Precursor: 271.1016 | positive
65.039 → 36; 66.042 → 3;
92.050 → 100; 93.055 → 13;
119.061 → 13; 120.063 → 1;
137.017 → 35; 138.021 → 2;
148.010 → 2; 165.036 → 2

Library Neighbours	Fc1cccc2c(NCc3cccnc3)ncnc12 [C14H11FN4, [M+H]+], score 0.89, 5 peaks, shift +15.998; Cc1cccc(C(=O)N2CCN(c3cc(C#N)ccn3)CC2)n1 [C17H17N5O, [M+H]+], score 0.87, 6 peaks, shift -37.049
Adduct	[M+H]+
Formula	C14H14N4S
Precursor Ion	C14H15N4S+
Groups	pyridine; thiophene; pyrimidine
Smiles	CCc1cc2c(NCc3cccnc3)ncnc2s1
Instrument	Bruker timsTOF Pro 2
Collision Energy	60 eV
Ccs	166.1
